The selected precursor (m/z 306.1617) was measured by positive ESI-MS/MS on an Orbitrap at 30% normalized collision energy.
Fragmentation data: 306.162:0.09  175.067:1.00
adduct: [M+H]+
candidate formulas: C18H24ClNO (-0.7 ppm), C11H23F4N3S (-1.5 ppm), C16H20FN3O2 (+1.5 ppm), C13H21F2N3O3 (-2.2 ppm); 12 CHNOPSFCl formulas within 5 ppm
formula: C16H20FN3O2
fragments: 175.067 C10H8FN2+
smiles: OCCC1COCCN1Cc1ccn(-c2cccc(F)c2)n1
